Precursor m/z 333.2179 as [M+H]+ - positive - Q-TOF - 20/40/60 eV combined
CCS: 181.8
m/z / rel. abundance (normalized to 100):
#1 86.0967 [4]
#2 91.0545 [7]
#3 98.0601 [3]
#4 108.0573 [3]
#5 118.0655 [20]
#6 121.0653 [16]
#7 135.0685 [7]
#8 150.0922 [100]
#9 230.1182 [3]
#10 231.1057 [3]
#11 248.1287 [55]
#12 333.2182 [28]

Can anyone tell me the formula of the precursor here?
C19H29N2O3+
Key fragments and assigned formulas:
248.1287 C14H18NO3+; 150.0922 C9H12NO+; 118.0655 C8H8N+
Structurally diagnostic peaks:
91.0545 = benzyl/tropylium
Proposed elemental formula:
C19H28N2O3
Count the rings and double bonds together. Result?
7
Functional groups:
amide, alcohol, methoxy, tertiary amine, benzene ring, piperidine
SMILES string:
COc1ccccc1C(CNC(=O)C1(O)CCC1)N1CCCCC1
